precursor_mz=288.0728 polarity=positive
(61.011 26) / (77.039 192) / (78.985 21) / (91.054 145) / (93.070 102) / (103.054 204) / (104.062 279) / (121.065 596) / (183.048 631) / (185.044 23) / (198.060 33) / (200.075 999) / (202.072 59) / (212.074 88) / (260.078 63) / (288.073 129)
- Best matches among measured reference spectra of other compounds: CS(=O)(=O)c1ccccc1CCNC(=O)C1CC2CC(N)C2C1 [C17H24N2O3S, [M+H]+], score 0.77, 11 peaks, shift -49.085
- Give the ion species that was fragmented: [M+H]+
- What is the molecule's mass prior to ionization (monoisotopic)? 287.0650
- Formula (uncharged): C12H17NO3S2
- Which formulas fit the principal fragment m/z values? 200.075 C9H14NO2S+, 183.048 C9H11O2S+, 104.062 C8H8+, 103.054 C8H7+, 77.039 C6H5+
- Key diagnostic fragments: 91.054 = benzyl/tropylium; 77.039 = phenyl
- Rings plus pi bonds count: 5
- SMILES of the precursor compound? CSCC(=O)NCCc1ccc(S(C)(=O)=O)cc1
- Instrument: Bruker timsTOF Pro 2
- CE: 20/40/60 eV combined
- Collision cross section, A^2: 161.1
